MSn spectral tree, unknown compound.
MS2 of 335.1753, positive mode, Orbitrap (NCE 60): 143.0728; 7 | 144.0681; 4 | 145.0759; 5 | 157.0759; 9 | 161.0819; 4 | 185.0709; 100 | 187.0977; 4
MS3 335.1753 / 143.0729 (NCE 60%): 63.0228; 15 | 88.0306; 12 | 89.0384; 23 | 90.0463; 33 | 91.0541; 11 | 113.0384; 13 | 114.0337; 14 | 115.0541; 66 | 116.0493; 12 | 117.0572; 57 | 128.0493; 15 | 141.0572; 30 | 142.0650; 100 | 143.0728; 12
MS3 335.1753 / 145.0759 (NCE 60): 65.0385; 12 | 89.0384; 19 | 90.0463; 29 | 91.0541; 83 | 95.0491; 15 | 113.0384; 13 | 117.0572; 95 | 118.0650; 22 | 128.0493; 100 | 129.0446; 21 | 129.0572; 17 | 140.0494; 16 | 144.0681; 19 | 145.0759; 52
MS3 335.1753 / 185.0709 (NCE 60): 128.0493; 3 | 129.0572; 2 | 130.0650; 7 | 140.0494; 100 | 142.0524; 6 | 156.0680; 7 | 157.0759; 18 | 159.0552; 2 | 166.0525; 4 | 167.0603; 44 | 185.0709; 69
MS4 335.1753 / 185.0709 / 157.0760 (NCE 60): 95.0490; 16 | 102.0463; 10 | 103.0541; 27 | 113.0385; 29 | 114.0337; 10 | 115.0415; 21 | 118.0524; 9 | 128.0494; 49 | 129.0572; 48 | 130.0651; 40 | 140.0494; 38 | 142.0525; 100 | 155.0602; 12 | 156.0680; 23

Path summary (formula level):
C21H23N2O2+, minus C11H14NO2 gives C10H9N+
C21H23N2O2+, minus C12H14O2 gives C9H9N2+
C21H23N2O2+, minus C10H14O gives C11H9N2O+, minus CO gives C10H9N2+
Q: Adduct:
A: [M+H]+
Q: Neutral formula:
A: C21H22N2O2
Q: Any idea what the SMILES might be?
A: Cc1ccc(C(C)C)c(OCC(=O)Nc2cccc3ncccc23)c1
